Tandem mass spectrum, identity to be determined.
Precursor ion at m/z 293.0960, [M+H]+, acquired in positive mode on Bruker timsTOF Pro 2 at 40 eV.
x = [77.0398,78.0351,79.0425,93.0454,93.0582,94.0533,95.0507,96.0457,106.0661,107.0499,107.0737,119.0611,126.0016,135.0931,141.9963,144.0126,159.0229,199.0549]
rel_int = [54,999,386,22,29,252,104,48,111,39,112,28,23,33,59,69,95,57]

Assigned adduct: [M+H]+. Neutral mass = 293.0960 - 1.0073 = 292.0887 Da.
Formula: C14H16N2O3S, +1.9 ppm, RDBE 8 (one of 46 candidates at 10 ppm).
Fragment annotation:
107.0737 C7H9N+, loss of C7H8NO3S
106.0661 C7H8N+, loss of C7H9NO3S
95.0507 C6H7O+, loss of C8H10N2O2S
79.0425 C5H5N+, loss of C9H12NO3S
78.0351 C5H4N+, loss of C9H13NO3S
Formula C14H16N2O3S - structure CC(CNS(=O)(=O)c1cccnc1)Oc1ccccc1.
A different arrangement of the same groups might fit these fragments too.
